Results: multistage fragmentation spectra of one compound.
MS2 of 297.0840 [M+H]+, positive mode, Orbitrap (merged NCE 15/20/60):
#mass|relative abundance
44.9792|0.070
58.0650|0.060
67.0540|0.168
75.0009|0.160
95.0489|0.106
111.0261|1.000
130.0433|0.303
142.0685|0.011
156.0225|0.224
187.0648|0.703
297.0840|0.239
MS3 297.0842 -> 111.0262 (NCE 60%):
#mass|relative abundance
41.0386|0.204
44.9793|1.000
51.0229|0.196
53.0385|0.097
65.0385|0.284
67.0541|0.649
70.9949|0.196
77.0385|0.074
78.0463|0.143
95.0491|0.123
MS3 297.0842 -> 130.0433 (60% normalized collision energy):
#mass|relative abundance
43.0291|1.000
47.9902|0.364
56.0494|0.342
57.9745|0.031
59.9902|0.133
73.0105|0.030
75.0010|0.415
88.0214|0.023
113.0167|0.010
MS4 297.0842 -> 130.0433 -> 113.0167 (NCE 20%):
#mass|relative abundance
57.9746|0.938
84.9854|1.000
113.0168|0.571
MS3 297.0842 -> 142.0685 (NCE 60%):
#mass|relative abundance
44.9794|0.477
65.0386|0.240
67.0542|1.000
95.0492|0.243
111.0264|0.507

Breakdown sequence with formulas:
C12H17N4OS2+ -(C6H10N4OS)-> C6H7S+
C12H17N4OS2+ -(C8H9NOS)-> C4H8N3S+ -(H3N)-> C4H5N2S+
C12H17N4OS2+ -(C5H5N3OS)-> C7H12NS+
{"formula": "C12H16N4OS2", "smiles": "CN(C(=O)Nc1nnc(CC)s1)C(C)c1cccs1"}
